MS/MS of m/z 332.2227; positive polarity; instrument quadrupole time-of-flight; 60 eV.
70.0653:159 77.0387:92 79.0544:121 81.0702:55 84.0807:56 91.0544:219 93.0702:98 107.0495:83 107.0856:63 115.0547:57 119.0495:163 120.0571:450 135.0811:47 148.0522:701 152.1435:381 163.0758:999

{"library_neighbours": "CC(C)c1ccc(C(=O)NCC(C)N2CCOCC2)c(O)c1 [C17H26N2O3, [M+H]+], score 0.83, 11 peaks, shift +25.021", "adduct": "[M+H]+", "formula": "C20H29NO3", "groups": "amide; phenol; alcohol; benzene ring; pyrrolidine", "smiles": "CC(C)c1ccc(C(=O)N2CCCC2C2CCCCC2O)c(O)c1"}
